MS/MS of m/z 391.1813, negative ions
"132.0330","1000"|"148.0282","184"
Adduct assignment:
[M-H]-
Molecular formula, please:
C19H28N4O3S
Connectivity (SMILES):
C1CCCCC1CN1CCCN(S(=O)(=O)c2ccc3[nH]c(=O)[nH]c3c2)CC1
Instrument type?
Bruker timsTOF Pro 2
Collision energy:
60 eV
Collision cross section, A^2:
196.5
